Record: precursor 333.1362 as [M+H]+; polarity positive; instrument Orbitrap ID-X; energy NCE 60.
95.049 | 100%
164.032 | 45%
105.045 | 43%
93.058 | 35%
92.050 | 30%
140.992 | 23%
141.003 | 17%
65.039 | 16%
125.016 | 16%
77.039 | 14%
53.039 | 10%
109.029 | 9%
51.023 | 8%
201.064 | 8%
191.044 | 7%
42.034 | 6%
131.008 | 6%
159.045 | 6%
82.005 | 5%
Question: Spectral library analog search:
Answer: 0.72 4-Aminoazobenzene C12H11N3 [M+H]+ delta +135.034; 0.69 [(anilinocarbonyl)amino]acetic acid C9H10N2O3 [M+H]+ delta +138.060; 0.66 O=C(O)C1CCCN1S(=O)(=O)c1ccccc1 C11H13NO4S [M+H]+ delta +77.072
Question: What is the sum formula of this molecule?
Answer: C19H16N4O2
Question: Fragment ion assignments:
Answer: 93.058 C6H7N+, 92.050 C6H6N+, 77.039 C6H5+
